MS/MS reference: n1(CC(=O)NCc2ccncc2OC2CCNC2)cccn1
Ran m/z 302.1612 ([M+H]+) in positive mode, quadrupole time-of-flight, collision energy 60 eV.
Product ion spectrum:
68.049, 18% [C4H6N+]
70.065, 47% [C4H8N+]
78.034, 6% [C5H4N+]
79.038, 4%
80.049, 74% [C5H6N+]
81.045, 79% [C4H5N2+]
95.061, 10% [C5H7N2+]
96.044, 17% [C5H6NO+]
108.045, 95% [C6H6NO+]
109.040, 9% [C5H5N2O+]
120.043, 5% [C7H6NO+]
123.056, 100% [C6H7N2O+]
CCS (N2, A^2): 168.2
